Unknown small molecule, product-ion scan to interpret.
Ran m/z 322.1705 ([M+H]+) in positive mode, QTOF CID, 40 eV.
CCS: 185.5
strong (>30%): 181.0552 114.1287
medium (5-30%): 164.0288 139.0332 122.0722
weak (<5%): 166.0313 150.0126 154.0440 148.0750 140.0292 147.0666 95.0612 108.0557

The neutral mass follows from [M+H]+ as 322.1705 - 1.0073 = 321.1632 Da.
Considering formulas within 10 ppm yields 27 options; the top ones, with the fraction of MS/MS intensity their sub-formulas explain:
C12H24FN5O2S -0.8 ppm, 96%
C15H23N5OS +2.8 ppm, 100%
C14H25ClFN3O2 +4.0 ppm, 97%
C13H25FN3O3P +4.6 ppm, 96%
Chosen: C15H23N5OS. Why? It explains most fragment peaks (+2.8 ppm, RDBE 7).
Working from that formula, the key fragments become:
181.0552 C7H9N4S+, loss of C8H15NO
164.0288 C7H6N3S+, loss of C8H18N2O
150.0126 C6H4N3S+, loss of C9H20N2O
114.1287 C7H16N+, loss of C8H8N4OS
The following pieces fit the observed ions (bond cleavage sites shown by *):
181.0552 *Nc1nc(-c2cnn(C)c2)cs1
164.0288 *c1nc(-c2cnn(C)c2)cs1
150.0126 *c1nc(-c2cnn(*)c2)cs1
114.1287 *C(CC(C)(C)C)NC
Spectrum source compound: CNC(CC(C)(C)C)C(=O)Nc1nc(-c2cnn(C)c2)cs1, C15H23N5OS.
